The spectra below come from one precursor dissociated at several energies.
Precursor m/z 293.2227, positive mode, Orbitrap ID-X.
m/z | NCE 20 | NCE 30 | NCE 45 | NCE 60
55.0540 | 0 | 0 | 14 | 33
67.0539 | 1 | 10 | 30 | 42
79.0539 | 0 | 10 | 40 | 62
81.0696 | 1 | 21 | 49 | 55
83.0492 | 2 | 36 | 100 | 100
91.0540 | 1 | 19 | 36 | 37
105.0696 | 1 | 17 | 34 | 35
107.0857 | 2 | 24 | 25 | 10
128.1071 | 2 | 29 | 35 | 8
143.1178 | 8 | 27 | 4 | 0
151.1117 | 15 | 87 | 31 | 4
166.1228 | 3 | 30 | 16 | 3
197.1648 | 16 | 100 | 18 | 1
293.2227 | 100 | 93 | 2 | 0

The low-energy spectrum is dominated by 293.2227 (C17H29N2O2+), the high-energy spectrum by 83.0492 (C5H7O+).
ADDUCT: [M+H]+
FRAGMENTS: 197.1648 C11H21N2O+; 166.1228 C10H16NO+; 151.1117 C10H15O+; 143.1178 C7H15N2O+; 128.1071 C7H14NO+; 107.0857 C8H11+; 105.0696 C8H9+; 91.0540 C7H7+
FORMULA: C17H28N2O2
SMILES: CNC(=O)C1CCCC1NC1C2CCOC2C12CCCC2
